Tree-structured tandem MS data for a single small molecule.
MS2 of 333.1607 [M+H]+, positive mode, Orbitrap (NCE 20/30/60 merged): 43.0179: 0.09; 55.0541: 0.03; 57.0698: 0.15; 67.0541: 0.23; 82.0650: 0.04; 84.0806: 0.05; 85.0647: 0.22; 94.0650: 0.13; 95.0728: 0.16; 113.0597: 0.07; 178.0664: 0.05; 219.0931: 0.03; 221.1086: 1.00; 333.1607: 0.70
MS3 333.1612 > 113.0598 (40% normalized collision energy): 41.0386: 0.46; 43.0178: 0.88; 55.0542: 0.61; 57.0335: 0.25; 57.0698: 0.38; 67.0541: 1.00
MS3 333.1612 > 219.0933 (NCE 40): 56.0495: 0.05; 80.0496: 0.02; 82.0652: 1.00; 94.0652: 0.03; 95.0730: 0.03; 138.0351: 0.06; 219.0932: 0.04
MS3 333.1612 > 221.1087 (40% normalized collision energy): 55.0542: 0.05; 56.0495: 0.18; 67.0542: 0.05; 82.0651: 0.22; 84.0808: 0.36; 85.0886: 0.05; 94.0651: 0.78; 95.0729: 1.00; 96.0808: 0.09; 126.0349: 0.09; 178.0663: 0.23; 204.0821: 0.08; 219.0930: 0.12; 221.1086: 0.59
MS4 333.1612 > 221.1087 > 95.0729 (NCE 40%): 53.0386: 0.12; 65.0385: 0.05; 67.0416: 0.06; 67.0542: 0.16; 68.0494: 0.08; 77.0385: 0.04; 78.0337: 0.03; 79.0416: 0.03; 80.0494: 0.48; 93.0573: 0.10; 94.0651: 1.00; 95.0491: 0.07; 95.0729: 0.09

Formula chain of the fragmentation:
C18H22FN2O3+ -(C12H13FN2O)-> C6H9O2+
C18H22FN2O3+ -(C6H10O2)-> C12H12FN2O+
C18H22FN2O3+ -(C6H8O2)-> C12H14FN2O+ -(C6H5FNO)-> C6H9N+
formula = C18H21FN2O3
name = 6-fluoro-3-[1-(oxane-3-carbonyl)piperidin-4-yl]-1,2-benzoxazole
smiles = O=C(C1CCCOC1)N1CCC(c2noc3cc(F)ccc23)CC1
